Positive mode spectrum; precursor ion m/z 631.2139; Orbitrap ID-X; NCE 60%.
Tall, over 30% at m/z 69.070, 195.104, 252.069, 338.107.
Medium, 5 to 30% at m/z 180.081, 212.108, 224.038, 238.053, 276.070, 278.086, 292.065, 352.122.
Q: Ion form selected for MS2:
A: [M+H]+
Q: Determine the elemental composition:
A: C31H38N2O8S2
Q: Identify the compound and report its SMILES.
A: CCN1C(=CC=CC2=[N+](CCCCCC(=O)O)c3ccc(S(=O)(=O)O)cc3C2(C)C)C(C)(C)c2cc(S(=O)(=O)[O-])ccc21
